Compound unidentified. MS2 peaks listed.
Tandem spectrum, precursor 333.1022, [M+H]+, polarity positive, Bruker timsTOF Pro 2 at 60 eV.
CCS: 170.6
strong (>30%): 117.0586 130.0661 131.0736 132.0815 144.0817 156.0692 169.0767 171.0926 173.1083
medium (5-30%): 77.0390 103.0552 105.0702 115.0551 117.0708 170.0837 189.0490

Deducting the [M+H]+ adduct from the precursor gives 333.1022 - 1.0073 = 332.0949 Da.
Of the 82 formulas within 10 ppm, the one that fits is C15H16N4O3S (+1.8 ppm, RDBE 10).
Assigned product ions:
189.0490 C10H9N2S+, loss of C5H8N2O3
173.1083 C11H13N2+, loss of C4H4N2O3S
171.0926 C11H11N2+, loss of C4H6N2O3S
169.0767 C11H9N2+, loss of C4H8N2O3S
105.0702 C8H9+, loss of C7H8N4O3S
103.0552 C8H7+, loss of C7H10N4O3S
77.0390 C6H5+, loss of C9H12N4O3S; phenyl
Interpreted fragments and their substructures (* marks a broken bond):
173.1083 *c1nccn1-c1cccc(C)c1C
171.0926 *c1nccn1-c1cccc(C)c1C
169.0767 *c1nccn1-c1cccc(C)c1C
105.0702 *c1cccc(C)c1C
Confirmed: Cc1nc(CS(=O)(=O)c2nccn2-c2cccc(C)c2C)no1 (C15H16N4O3S).
